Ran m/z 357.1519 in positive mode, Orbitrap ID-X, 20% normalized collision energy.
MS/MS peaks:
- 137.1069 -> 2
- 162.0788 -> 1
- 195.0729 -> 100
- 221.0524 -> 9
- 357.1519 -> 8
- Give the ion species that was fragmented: [M+H]+
- Precursor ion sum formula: C19H19F2N4O+
- MS2 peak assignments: 221.0524 C11H7F2N2O+; 195.0729 C10H9F2N2+
- Annotation, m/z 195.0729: C10H9F2N2+
- What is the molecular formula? C19H18F2N4O
- Proposed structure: c1c(C)nc2c(F)cc(F)cc2c1NC(=O)Nc1ccc(N(C)C)cc1
